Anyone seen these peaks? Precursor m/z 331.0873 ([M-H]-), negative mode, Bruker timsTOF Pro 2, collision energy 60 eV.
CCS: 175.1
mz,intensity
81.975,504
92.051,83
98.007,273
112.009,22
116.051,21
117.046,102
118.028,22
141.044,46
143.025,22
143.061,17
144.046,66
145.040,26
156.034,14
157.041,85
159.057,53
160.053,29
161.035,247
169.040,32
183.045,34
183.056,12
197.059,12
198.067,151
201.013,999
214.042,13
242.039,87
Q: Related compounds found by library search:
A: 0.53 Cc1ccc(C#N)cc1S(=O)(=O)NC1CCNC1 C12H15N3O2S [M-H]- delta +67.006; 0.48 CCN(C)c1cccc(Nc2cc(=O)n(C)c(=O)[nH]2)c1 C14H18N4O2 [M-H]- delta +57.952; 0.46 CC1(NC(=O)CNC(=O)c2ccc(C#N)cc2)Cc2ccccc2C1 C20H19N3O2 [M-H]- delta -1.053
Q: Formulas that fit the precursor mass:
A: C15H16N4O3S (+0.8 ppm), C11H19ClF2N2O5 (-1.4 ppm), C14H18ClF5O (-6.2 ppm); 78 CHNOPSFCl formulas within 10 ppm
Q: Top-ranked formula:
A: C15H16N4O3S
Q: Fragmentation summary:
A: 242.039 C12H8N3OS-, 201.013 C10H5N2OS-, 161.035 C8H5N2O2-, 157.041 C9H5N2O-, 117.046 C7H5N2-, 98.007 C4H4NS-, 92.051 C6H6N-, 81.975 C3NS-
Q: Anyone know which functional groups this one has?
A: amide; benzene ring; thiazole
Q: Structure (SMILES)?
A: Cc1nc(C(=O)Nc2ccccc2C(=O)NCCC(N)=O)cs1
Q: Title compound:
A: N-{2-[(2-carbamoylethyl)carbamoyl]phenyl}-2-methyl-1,3-thiazole-4-carboxamide
